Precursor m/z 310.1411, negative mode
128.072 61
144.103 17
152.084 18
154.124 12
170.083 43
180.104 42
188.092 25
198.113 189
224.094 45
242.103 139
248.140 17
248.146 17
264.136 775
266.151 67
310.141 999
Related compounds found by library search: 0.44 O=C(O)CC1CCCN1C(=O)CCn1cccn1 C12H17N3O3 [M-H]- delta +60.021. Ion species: [M+HCOO]-. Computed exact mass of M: 265.1426. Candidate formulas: C13H19N3O3 (+1.0 ppm), C8H20ClN7O (+4.2 ppm), C7H20N7O2P (+4.9 ppm), C11H24NO4P (-5.3 ppm), C13H22ClF2N (+7.6 ppm); 10 CHNOPSFCl formulas within 10 ppm. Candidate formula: C13H19N3O3. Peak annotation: 266.151 C13H20N3O3-; 264.136 C13H18N3O3-; 170.083 C8H12NO3-; 128.072 C6H10NO2-. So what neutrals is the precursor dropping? CO2 (carbon dioxide) to 266.151; CH2O2 (formic acid from the adduct) to 264.136. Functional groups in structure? carboxylic acid, amide, pyrazole. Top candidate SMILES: Cn1cc(CCC(=O)NC2CCCC2C(=O)O)cn1. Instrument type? Bruker timsTOF Pro 2. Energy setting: 20 eV. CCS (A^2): 172.2.
